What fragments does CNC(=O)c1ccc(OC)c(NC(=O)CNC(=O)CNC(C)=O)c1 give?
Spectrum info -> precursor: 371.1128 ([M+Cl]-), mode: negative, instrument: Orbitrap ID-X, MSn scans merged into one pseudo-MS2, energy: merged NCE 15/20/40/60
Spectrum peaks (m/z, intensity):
335.1359 100
155.0461 67
236.1039 35
191.0467 24
164.0595 11
204.0779 10
111.0565 8
113.0358 7
293.1254 7
58.0297 6
177.0675 6
371.1131 5
41.9984 4
98.0248 4
114.0198 4
128.0718 3
175.0518 2
84.0091 2
118.0301 2
